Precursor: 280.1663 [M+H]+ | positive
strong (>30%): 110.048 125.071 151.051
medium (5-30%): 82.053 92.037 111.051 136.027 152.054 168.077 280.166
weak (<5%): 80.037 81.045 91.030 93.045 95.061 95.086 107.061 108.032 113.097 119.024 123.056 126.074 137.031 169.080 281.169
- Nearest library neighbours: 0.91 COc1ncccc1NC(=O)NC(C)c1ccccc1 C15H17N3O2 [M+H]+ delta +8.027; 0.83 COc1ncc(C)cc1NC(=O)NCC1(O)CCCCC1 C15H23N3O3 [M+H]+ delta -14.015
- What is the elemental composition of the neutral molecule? C14H21N3O3
- Predicted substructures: methoxy; urea; pyridine
- Candidate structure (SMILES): CCC1(NC(=O)Nc2cccnc2OC)CCOCC1
- Instrument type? Bruker timsTOF Pro 2
- Energy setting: stepped 20/40/60 eV
- CCS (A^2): 174.2
